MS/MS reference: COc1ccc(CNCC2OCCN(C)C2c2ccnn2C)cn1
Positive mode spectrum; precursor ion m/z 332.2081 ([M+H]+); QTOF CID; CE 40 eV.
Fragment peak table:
pico 122.061 intens. 100
pico 151.087 intens. 12
pico 125.072 intens. 9
pico 94.066 intens. 8
Ion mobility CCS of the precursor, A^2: 181.5
